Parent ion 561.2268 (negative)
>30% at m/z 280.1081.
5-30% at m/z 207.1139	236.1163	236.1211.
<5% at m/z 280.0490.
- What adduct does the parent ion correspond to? [2M-H]-
- Chemical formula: C16H15N3O2
- Proposed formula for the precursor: C32H29N6O4-
- Compound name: 2-[(3,5-dimethyl-1H-pyrazol-1-yl)methyl]quinoline-4-carboxylic acid
- Suggested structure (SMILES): Cc1cc(C)n(Cc2cc(C(=O)O)c3ccccc3n2)n1
- Instrument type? Bruker timsTOF Pro 2
- Collision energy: 20 eV
- CCS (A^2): 231.6
